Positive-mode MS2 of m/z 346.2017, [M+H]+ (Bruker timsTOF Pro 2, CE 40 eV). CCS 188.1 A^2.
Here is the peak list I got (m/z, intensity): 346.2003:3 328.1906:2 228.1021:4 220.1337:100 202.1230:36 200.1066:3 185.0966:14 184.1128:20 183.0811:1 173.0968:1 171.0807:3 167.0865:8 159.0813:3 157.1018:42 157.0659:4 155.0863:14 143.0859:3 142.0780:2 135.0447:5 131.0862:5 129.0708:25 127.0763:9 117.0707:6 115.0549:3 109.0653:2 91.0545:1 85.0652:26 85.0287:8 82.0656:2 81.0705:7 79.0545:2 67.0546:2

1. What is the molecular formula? C20H27NO4
2. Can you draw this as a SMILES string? O=C(O)c1ccccc1CC1CCN(C(=O)CC2CCCCO2)CC1
